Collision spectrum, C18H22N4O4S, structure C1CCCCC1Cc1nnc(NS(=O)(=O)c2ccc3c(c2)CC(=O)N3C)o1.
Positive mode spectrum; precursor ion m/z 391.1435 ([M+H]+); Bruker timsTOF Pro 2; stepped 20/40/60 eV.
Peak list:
m/z 91.0554: 158 <C7H7+>, 106.0654: 44 <C7H8N+>, 117.0585: 153 <C8H7N+>, 118.0656: 182 <C8H8N+>, 134.0610: 82 <C8H8NO+>, 146.0612: 990 <C9H8NO+>, 162.0560: 899, 210.0230: 958 <C9H8NO3S+>, 391.1445: 1000 <C18H23N4O4S+>
